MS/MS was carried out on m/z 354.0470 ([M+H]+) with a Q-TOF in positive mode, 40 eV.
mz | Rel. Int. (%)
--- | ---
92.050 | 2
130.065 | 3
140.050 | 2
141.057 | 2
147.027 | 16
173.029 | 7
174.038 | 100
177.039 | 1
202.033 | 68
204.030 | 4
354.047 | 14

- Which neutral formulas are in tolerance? C13H15ClF2NO4P (+0.6 ppm), C18H12ClN3OS (+2.2 ppm), C10H22Cl2NO4PS (+3.7 ppm), C11H17ClN3O4PS (+8.9 ppm); 124 CHNOPSFCl formulas within 10 ppm
- What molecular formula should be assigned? C18H12ClN3OS
- Exercise: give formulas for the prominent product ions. 202.033 C11H8NOS+, 174.038 C10H8NS+, 173.029 C10H7NS+
- In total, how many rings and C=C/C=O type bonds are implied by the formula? 14
- Which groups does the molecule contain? amide, nitrile, benzene ring, pyridine, thiophene, aryl chloride
- What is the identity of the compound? N-(4-chloro-3-cyanophenyl)-2-methyl-6-(thiophen-2-yl)pyridine-3-carboxamide
- Deduced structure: c1(-c2cccs2)ccc(C(=O)Nc2ccc(Cl)c(C#N)c2)c(C)n1
